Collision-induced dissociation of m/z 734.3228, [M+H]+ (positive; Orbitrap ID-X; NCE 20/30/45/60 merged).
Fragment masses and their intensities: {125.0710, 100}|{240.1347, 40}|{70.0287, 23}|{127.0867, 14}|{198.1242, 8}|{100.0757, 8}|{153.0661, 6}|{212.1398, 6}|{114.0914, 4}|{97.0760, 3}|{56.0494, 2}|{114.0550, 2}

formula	C40H49Cl2N5O4
fragments	240.1347 C11H18N3O3+, 198.1242 C9H16N3O2+, 127.0867 C6H11N2O+, 125.0710 C6H9N2O+, 70.0287 C3H4NO+
diagnostic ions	100.0757 = methylene-morpholinium
class	Phenylpropanoids and polyketides > Stilbenes
groups	amide; tertiary amine; urea; benzene ring; piperazine; morpholine; aryl chloride
smiles	CCOc1cc(C(C)(C)C)ccc1C1=NC(C)(c2ccc(Cl)cc2)C(C)(c2ccc(Cl)cc2)N1C(=O)N1CCN(CC(=O)N2CCOCC2)CC1
